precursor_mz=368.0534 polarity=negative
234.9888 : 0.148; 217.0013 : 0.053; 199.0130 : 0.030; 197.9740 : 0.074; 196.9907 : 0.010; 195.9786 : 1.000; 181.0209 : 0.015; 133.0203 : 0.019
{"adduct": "[M-H]-", "candidate_formulas": "C18H15N3O2S2 (+0.3 ppm), C15H11ClF3N5O (+0.7 ppm), C8H18Cl2FN5O6 (-3.1 ppm), C10H20Cl2F2N3O3P (+5.2 ppm), C9H14F2N7O3PS (+6.0 ppm); 144 CHNOPSFCl formulas within 10 ppm", "formula": "C15H11ClF3N5O", "fragments": "195.9786 C6H2ClF3NO-", "rdbe": "11", "smiles": "O=c1c(Cl)cc(C(F)(F)F)cn1Cc1nnnn1Cc1ccccc1", "instrument": "Bruker timsTOF Pro 2", "collision_energy": "stepped 20/40/60 eV", "ccs": "180.9"}
